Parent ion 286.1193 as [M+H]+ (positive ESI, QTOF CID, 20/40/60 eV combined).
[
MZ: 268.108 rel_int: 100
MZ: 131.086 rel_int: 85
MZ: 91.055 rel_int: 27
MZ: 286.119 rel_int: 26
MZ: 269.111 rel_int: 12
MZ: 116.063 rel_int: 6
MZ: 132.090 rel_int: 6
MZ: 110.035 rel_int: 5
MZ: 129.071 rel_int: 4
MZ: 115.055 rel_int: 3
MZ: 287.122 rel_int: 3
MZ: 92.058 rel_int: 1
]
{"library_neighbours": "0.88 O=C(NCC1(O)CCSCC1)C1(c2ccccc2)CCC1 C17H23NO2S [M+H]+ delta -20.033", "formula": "C15H15N3O3", "precursor_ion": "C15H16N3O3+", "fragments": "268.108 C15H14N3O2+, 131.086 C10H11+, 129.071 C10H9+, 116.063 C9H8+, 115.055 C9H7+, 110.035 C4H4N3O+, 91.055 C7H7+", "smiles": "CC1(C(=O)Nc2cc(C(=O)O)[nH]n2)CCc2ccccc21"}
